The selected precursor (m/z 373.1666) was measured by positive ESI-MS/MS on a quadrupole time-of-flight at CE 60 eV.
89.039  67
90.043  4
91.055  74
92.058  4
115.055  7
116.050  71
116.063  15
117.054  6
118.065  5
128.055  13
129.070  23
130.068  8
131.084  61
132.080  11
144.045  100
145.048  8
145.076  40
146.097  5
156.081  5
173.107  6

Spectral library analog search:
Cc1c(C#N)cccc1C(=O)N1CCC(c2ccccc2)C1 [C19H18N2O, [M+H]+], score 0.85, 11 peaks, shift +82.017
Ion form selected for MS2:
[M+H]+
State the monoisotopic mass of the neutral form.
372.1586
Molecular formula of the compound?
C22H20N4O2
Note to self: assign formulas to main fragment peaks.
144.045 C9H6NO+; 116.050 C8H6N+; 91.055 C7H7+
Which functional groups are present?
amide; benzene ring; indole
Structure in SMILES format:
O=C(NCc1nc(C2CCCc3ccccc32)no1)c1cc2ccccc2[nH]1
